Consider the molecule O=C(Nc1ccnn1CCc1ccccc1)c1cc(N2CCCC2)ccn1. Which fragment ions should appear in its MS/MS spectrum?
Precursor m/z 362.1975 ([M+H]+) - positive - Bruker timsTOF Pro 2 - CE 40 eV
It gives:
147.092 (100, C9H11N2+), 105.071 (8, C8H9+), 165.103 (8), 362.199 (7, C21H24N5O+), 344.188 (5, C21H22N5+), 240.125 (4, C13H14N5+), 258.135 (3, C13H16N5O+), 149.108 (3, C9H13N2+), 120.081 (3), 130.066 (2, C9H8N+)
